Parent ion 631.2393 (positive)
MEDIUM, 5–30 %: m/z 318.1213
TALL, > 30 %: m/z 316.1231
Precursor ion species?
[2M+H]+
Molecule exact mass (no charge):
315.1154
Top-ranked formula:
C15H17N5OS
Parent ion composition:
C30H35N10O2S2+
Fragment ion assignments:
316.1231 C15H18N5OS+
Which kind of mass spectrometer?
Bruker timsTOF Pro 2
Collision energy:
20 eV
Collision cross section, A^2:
240.1
